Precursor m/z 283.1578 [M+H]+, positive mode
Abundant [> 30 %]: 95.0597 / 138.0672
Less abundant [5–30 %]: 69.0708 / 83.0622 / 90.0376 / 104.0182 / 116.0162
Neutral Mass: 282.1514
Formula: C13H22N4OS
Fragments: 138.0672 C6H8N3O+; 104.0182 C3H6NOS+; 95.0597 C5H7N2+; 83.0622 C4H7N2+; 69.0708 C5H9+
Smiles: CC(C)C1CN(C(=O)NCc2cnn(C)c2)CCS1
Instrument: Bruker timsTOF Pro 2
Collision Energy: 40 eV
Ccs: 175.0
